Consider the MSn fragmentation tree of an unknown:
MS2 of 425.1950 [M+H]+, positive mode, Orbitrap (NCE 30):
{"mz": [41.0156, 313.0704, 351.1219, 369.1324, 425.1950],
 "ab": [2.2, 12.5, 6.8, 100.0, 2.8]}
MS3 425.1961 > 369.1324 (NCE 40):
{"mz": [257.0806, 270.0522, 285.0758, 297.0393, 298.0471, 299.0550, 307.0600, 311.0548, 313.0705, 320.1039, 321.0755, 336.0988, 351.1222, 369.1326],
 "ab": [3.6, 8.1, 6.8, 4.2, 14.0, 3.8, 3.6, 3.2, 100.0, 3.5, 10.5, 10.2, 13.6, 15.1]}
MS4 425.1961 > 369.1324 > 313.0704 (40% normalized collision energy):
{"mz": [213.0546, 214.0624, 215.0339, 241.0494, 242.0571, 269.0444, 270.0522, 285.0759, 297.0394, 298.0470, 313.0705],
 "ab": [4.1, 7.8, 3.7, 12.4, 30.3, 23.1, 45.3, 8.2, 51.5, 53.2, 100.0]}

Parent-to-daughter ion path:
C25H29O6+ -(C4H8)-> C21H21O6+ -(C4H8)-> C17H13O6+
{"formula": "C25H28O6", "class": "Organoheterocyclic compounds / Benzopyrans", "smiles": "c1c(OC)c(OC)c(CC=C(C)C)c2c(=O)c3c(O)c(CC=C(C)C)c(O)cc3oc12", "name": "Cowaxanthone B", "main_genus": "Garcinia"}
